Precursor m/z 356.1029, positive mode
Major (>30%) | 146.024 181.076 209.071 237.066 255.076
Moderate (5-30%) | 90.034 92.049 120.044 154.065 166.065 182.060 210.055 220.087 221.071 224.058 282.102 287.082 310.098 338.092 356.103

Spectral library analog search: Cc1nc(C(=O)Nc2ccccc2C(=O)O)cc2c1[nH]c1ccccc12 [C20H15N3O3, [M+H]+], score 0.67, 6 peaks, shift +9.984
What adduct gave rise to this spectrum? [M+H]+
neutral_monoisotopic_mass: 355.0957
Formula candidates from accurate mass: C21H13N3O3 (-0.2 ppm), C9H20ClF2N3O7 (-0.5 ppm), C13H15ClFN7O2 (-1.0 ppm); 50 CHNOPSFCl formulas within 5 ppm
Determine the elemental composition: C21H13N3O3
What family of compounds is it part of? Benzodiazines
Does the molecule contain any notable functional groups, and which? lactam; phenol; benzene ring; pyrimidine
Canonical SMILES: O=C1Nc2ccccc2-c2nc3ccccc3c(=O)n2-c2c(O)cccc21
Known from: Malbranchea circinata
MS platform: Orbitrap ID-X
Energy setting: NCE 60
